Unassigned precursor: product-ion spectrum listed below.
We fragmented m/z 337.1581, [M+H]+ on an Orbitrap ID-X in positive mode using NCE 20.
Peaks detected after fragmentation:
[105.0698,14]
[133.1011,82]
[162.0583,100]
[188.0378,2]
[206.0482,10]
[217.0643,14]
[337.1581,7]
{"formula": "C17H24N2O3S", "smiles": "c1ccc(C(C)C)c(CNC(=O)N2CC3CCS(=O)(=O)C3C2)c1"}
